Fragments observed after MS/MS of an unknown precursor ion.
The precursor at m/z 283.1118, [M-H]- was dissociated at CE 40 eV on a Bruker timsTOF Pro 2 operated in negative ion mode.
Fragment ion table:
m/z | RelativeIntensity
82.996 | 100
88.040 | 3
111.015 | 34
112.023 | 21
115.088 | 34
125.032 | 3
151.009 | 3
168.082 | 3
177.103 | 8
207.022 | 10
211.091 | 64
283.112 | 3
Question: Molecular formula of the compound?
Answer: C13H20N2O3S
Question: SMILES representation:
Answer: COCC(=O)NC(C(=O)NCc1ccsc1)C(C)C
